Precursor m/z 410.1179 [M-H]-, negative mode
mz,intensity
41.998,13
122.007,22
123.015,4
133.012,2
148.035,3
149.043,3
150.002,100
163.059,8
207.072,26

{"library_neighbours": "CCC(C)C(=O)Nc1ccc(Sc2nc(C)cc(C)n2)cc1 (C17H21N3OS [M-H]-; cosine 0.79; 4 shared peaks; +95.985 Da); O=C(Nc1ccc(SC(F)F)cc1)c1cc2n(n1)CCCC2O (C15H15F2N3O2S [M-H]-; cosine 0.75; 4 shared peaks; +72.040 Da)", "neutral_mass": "411.1253", "formula": "C21H21N3O4S", "groups": "amide, thioether, benzene ring", "smiles": "CCCCC(=O)Nc1ccc(SCc2nnc(-c3ccc4c(c3)OCO4)o2)cc1", "name": "N-[4-({[5-(2H-1,3-BENZODIOXOL-5-YL)-1,3,4-OXADIAZOL-2-YL]METHYL}SULFANYL)PHENYL]PENTANAMIDE", "instrument": "Orbitrap ID-X, MSn scans merged into one pseudo-MS2", "collision_energy": "merged NCE 20/30/40/60"}
